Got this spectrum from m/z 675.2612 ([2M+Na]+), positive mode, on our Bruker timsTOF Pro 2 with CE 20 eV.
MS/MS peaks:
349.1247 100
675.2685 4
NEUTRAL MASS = 326.1354
FORMULA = C15H17F3N4O
FRAGMENTS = 349.1247 C15H17F3N4NaO+
